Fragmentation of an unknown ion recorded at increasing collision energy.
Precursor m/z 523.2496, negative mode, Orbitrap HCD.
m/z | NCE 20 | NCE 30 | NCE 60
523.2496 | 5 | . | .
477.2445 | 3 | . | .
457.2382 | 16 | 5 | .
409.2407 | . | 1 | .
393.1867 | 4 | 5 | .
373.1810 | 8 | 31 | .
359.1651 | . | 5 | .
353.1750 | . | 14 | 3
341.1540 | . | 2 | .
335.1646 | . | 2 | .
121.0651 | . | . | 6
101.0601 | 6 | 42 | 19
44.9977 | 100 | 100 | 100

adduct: [M+HCOO]-
fragments: 457.2382 C27H34FO5-; 353.1750 C22H25O4-; 101.0601 C5H9O2-; 44.9977 CHO2-
formula: C27H36F2O5
class: Lipids and lipid-like molecules > Steroids and steroid derivatives > Pregnane steroids
smiles: CCCCC(=O)OCC(=O)C1C(C)CC2C3CC(F)C4=CC(=O)C=CC4(C)C3(F)C(O)CC21C
name: diflucortolone valerate
